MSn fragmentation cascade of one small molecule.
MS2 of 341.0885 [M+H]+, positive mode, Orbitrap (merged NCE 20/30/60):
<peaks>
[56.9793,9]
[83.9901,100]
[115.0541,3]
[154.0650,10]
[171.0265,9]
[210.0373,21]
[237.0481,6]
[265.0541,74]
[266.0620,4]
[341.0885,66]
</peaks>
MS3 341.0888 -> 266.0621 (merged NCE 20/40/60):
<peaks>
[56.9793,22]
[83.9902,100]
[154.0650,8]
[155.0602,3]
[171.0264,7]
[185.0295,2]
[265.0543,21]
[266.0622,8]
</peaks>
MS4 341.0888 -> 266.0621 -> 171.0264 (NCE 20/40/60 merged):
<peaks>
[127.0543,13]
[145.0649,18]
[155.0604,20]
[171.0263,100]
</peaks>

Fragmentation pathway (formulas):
C17H17N4S2+ -(C3H7S)-> C14H10N4S+
Which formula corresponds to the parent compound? C17H16N4S2
Structural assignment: CCCSCc1nnc2sc(-c3cccc4ccccc34)nn12
